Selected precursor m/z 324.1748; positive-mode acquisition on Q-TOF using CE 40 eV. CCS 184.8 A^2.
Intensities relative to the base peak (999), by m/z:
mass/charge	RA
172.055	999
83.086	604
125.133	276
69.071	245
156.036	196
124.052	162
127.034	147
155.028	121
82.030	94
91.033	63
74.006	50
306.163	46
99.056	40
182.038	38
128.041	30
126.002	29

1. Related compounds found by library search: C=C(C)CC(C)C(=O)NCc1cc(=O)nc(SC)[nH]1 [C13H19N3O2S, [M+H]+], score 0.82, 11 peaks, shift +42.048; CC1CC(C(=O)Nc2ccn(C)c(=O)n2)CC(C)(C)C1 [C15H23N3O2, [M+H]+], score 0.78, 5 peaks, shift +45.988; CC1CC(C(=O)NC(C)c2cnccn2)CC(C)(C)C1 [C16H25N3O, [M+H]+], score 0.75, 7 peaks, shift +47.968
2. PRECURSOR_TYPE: [M+H]+
3. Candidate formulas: C9H25N9S2 (+0.3 ppm), C16H25N3O2S (+2.4 ppm), C14H30NO3PS (-2.7 ppm), C11H26ClN7S (+5.0 ppm), C13H23F2N3O4 (+5.8 ppm); 28 CHNOPSFCl formulas within 10 ppm
4. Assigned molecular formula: C16H25N3O2S
5. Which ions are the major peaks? 172.055 C6H10N3OS+, 156.036 C6H8N2OS+, 125.133 C9H17+, 83.086 C6H11+, 69.071 C5H9+
6. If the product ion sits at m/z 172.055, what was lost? C10H16O
7. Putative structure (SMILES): CSc1nc(=O)cc(CNC(=O)C2CC(C)CC(C)(C)C2)[nH]1
